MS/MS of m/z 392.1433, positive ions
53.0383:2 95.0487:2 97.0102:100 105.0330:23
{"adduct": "[M+H]+", "formula": "C22H21N3O2S", "fragments": "105.0330 C7H5O+, 97.0102 C5H5S+", "smiles": "O=C(NCc1cccs1)Nc1ccc2c(c1)N(C(=O)c1ccccc1)CCC2", "instrument": "Orbitrap ID-X", "collision_energy": "NCE 60"}
